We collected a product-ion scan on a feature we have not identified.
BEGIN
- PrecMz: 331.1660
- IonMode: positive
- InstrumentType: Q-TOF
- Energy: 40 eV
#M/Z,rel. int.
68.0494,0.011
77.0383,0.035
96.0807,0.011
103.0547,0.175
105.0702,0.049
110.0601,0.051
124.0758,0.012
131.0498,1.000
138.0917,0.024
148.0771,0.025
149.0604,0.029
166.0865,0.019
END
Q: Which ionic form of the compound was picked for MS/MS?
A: [M+H]+
Q: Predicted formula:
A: C18H22N2O4
Q: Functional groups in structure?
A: carboxylic acid; amide; benzene ring
Q: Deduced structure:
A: c1(C)noc(C)c1CC(C)C(=O)NCCc1ccc(C(=O)O)cc1
Q: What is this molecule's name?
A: 4-(2-{2-[(3,5-dimethyl-1,2-oxazol-4-yl)methyl]propanamido}ethyl)benzoic acid
